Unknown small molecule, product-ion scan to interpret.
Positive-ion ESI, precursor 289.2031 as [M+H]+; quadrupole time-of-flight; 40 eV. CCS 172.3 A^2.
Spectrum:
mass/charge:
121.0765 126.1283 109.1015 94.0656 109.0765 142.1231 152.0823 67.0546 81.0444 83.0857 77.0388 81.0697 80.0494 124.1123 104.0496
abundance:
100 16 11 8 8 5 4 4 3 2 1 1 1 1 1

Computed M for [M+H]+: 289.2031 - 1.0073 = 288.1958
Candidates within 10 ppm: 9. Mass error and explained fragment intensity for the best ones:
C13H25FN4O2 -1.1 ppm, 34%
C16H24N4O +2.8 ppm, 97%
C14H29N2O2P -2.9 ppm, 33%
C9H21FN10 +8.2 ppm, 91%
The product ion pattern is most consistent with C16H24N4O (mass error +2.8 ppm, RDBE 7).
Consistent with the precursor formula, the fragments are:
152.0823 C7H10N3O+, loss of C9H15N
126.1283 C8H16N+, loss of C8H9N3O
121.0765 C7H9N2+, loss of C9H16N2O
109.1015 C8H13+, loss of C8H12N4O
109.0765 C6H9N2+, loss of C10H16N2O
94.0656 C6H8N+, loss of C10H17N3O
67.0546 C5H7+, loss of C11H18N4O
Fragmentation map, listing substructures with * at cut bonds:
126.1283 *NC1CC12CCCCC2
121.0765 *C1CCCc2cn[nH]c21
109.1015 *C1CC12CCCCC2
109.0765 *CCCc1cn[nH]c1*
So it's O=C(NC1CCCc2cn[nH]c21)NC1CC12CCCCC2, which fits C16H24N4O.
